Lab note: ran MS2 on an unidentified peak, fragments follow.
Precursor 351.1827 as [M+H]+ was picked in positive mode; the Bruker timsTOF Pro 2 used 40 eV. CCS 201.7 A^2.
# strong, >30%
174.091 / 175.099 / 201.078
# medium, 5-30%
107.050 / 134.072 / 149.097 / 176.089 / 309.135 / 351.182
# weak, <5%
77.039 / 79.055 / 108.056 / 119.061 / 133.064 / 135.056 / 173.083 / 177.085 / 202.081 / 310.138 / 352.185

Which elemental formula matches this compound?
C20H22N4O2
Annotated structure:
CCCOc1cccc(CC(=O)Nc2ccc(-c3nc(C)n[nH]3)cc2)c1
